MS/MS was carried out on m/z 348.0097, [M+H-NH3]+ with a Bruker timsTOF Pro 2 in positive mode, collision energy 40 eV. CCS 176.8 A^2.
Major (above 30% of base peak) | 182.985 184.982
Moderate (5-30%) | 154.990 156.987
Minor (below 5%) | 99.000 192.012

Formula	C16H13ClN2O4S
Smiles	NC(=O)c1c(NC(=O)c2cc(Cl)c3c(c2)OCO3)sc2c1CCC2
